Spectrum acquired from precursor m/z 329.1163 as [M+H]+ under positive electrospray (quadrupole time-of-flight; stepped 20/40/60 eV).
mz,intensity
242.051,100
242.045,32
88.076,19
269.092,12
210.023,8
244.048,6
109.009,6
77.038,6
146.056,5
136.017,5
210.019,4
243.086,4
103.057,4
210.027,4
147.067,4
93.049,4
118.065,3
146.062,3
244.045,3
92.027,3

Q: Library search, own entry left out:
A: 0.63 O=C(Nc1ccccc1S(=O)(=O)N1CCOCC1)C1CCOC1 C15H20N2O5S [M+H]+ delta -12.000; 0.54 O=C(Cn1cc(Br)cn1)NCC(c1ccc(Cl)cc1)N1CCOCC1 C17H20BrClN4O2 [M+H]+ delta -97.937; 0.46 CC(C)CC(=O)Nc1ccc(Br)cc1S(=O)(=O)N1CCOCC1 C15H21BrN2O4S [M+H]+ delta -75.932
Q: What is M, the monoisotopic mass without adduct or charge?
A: 328.1093
Q: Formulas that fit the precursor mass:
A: C14H20N2O5S (-0.8 ppm), C17H25ClS2 (+1.2 ppm), C16H21ClO5 (+3.9 ppm), C10H14ClFN10 (+4.5 ppm), C12H17FN6O2S (-8.4 ppm); 69 CHNOPSFCl formulas within 10 ppm
Q: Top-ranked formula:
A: C14H20N2O5S
Q: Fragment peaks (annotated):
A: 269.092 C12H17N2O3S+, 118.065 C8H8N+, 88.076 C4H10NO+, 77.038 C6H5+
Q: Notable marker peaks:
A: 77.038 = phenyl
Q: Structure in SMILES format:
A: COC(C)C(=O)Nc1ccccc1S(=O)(=O)N1CCOCC1
